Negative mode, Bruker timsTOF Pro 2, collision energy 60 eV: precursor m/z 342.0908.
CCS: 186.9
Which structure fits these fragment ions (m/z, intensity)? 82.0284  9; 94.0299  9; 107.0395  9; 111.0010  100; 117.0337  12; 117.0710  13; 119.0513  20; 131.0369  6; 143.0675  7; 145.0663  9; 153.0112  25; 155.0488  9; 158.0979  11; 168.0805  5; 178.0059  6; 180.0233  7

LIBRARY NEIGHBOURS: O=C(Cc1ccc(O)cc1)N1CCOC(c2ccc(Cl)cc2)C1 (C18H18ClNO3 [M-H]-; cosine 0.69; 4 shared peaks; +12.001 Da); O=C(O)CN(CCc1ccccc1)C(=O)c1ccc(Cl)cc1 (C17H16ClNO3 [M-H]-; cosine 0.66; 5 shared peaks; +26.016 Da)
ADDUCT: [M-H]-
NEUTRAL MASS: 343.0975
CANDIDATE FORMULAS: C14H15F2N3O5 (+0.3 ppm), C19H18ClNO3 (+1.6 ppm), C17H15ClFN5 (-5.6 ppm); 79 CHNOPSFCl formulas within 10 ppm
FORMULA: C19H18ClNO3
FRAGMENTS: 158.0979 C11H12N-; 153.0112 C8H6ClO-; 145.0663 C10H9O-; 119.0513 C8H7O-; 117.0710 C9H9-; 117.0337 C8H5O-; 111.0010 C6H4Cl-; 82.0284 C4H4NO-
SMILES: c1(C(=O)O)ccccc1C1CCN(C(=O)c2ccc(Cl)cc2)CC1
